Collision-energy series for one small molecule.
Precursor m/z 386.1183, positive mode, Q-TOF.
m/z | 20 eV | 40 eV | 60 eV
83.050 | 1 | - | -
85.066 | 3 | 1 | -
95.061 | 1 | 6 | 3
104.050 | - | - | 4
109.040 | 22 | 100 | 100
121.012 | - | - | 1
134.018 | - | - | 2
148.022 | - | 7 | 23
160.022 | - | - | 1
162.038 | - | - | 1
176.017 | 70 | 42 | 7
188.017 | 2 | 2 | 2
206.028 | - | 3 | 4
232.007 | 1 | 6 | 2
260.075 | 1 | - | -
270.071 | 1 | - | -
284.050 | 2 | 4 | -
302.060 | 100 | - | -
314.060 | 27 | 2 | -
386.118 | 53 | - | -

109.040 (C5H5N2O+) becomes the base peak at high energy, while 302.060 (C14H12N3O3S+) holds that role at low energy.
adduct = [M+H]+
fragments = 314.060 C15H12N3O3S+; 302.060 C14H12N3O3S+; 176.017 C9H6NOS+; 148.022 C8H6NS+; 109.040 C5H5N2O+
formula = C19H19N3O4S
smiles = Cc1cc(C(=O)Nc2ccc3sc(C(=O)O)cc3c2)n(C2CCOCC2)n1
